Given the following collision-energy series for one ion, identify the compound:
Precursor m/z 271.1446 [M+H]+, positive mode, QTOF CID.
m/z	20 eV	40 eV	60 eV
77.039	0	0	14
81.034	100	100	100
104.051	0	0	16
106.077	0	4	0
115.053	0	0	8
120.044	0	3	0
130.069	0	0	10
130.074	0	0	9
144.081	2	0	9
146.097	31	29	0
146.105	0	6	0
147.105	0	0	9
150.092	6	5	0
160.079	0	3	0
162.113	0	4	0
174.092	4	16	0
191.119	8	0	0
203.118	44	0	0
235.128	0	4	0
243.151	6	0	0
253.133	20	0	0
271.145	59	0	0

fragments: 253.133 C16H17N2O+; 203.118 C12H15N2O+; 174.092 C11H12NO+; 146.097 C10H12N+; 104.051 C7H6N+; 81.034 C5H5O+; 77.039 C6H5+
formula: C16H18N2O2
smiles: O=C1C(NCc2ccco2)CCCN1c1ccccc1
